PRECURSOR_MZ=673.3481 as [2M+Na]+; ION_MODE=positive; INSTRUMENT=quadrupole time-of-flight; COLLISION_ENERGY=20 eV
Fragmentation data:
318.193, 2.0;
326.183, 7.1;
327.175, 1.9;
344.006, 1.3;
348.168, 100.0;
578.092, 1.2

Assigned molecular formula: C19H23N3O2.
